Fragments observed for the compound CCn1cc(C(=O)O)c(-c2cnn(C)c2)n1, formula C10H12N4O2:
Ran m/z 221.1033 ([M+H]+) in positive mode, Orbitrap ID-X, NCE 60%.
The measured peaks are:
42.0338 (145), 93.0446 (68), 107.0239 (121), 108.0555 (118), 119.0603 (162), 120.0556 (747), 121.0395 (105), 132.0556 (155), 134.0348 (449), 148.0505 (999), 160.0381 (189), 175.0616 (981)
